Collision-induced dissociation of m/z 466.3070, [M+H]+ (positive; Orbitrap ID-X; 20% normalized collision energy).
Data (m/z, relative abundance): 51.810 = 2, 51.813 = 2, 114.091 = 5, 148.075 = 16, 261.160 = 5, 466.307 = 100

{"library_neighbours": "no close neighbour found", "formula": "C28H39N3O3", "class": "Organoheterocyclic compounds > Piperidines > Phenylpiperidines", "name": "JDTic", "smiles": "CC(C)C(CN1CCC(C)(c2cccc(O)c2)C(C)C1)NC(=O)C1Cc2ccc(O)cc2CN1"}
